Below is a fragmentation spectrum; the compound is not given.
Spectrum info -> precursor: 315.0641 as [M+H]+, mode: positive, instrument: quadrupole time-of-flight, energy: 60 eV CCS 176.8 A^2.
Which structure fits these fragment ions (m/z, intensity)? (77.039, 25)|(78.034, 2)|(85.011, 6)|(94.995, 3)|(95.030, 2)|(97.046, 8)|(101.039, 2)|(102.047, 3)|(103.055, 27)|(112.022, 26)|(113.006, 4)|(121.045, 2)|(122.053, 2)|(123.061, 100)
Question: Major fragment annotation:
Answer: 123.061 C8H8F+, 112.022 C5H6NS+, 103.055 C8H7+, 97.046 C6H6F+, 77.039 C6H5+
Question: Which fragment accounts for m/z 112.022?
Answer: C5H6NS+
Question: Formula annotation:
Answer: C13H15FN2O2S2
Question: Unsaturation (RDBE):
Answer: 7
Question: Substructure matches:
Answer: secondary amine, sulfonamide, benzene ring, thiophene, aryl fluoride
Question: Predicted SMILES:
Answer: Cc1cc(CNCc2ccc(S(N)(=O)=O)s2)ccc1F
